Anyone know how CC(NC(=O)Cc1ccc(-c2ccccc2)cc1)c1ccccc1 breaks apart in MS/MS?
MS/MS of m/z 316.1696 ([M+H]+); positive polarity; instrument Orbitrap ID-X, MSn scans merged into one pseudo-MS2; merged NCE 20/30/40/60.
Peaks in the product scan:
212.107:62 167.086:100 166.078:10 165.070:40 152.062:32 128.062:8 105.070:75 103.054:11 95.049:15 79.054:16 77.038:23 51.023:24
